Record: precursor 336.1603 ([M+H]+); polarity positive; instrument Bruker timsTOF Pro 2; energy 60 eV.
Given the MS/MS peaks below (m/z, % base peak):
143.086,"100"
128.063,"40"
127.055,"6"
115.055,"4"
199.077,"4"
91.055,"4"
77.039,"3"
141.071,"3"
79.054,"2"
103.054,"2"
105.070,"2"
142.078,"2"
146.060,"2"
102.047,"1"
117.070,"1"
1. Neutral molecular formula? C21H21NO3
2. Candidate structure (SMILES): CCc1ccc(-c2ccc(C(=O)Nc3cc(CO)ccc3C)o2)cc1
